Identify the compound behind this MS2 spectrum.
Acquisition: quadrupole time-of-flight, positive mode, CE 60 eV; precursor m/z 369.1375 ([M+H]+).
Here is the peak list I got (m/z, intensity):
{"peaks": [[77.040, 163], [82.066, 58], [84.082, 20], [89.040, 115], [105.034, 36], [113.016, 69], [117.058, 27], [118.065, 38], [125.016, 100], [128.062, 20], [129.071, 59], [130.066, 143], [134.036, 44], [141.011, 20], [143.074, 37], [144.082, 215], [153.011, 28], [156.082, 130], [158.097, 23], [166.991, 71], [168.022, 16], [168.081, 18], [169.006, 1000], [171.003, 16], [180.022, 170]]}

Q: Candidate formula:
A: C21H21ClN2O2
Q: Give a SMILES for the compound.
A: O=C(O)c1cccc(Cl)c1CN1CCC(c2c[nH]c3ccccc23)CC1
